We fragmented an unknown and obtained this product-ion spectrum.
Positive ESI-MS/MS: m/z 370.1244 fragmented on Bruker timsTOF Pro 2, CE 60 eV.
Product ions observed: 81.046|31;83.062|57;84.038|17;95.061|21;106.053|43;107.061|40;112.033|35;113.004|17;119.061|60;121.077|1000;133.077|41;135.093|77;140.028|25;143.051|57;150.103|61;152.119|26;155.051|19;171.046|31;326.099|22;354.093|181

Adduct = [M+H]+
Formula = C16H20FN3O4S
Name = 2-fluoro-N-({5H,6H,7H,8H-imidazo[1,2-a]pyridin-7-yl}methyl)-4,5-dimethoxybenzene-1-sulfonamide
Smiles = COc1cc(F)c(S(=O)(=O)NCC2CCn3ccnc3C2)cc1OC
